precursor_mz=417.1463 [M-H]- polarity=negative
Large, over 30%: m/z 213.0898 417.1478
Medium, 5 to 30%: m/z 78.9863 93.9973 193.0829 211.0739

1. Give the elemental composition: C19H25F3N2O3S
2. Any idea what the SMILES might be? CS(=O)(=O)NC1CCCN(C(=O)C2(c3cccc(C(F)(F)F)c3)CCCC2)C1
3. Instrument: Bruker timsTOF Pro 2
4. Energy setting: 40 eV
5. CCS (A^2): 197.5
